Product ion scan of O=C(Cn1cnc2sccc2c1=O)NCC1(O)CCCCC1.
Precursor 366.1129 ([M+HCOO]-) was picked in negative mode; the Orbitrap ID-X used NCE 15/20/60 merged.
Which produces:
high [over 30%]: 320.1073 [C15H18N3O3S-]
mid [5 to 30%]: 165.0122 [C7H5N2OS-],150.9966 [C6H3N2OS-],44.9977,41.9981 [CNO-]
low [up to 5%]: 154.0869 [C8H12NO2-]
